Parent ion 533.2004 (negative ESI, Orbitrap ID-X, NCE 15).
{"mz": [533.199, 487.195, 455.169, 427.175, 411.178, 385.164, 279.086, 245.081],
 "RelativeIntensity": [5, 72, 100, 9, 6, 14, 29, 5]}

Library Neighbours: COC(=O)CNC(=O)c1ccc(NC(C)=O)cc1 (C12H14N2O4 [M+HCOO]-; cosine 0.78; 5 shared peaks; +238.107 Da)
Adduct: [M+HCOO]-
Formula: C26H32O9
Name: Terretonin
Smiles: C=C1CC2(O)C3(C)CCC(=O)C(C)(C)C3=C(O)C(=O)C2(C)C2C(=O)OC(C)(C(=O)OC)C(=O)C12C
Main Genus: Aspergillus
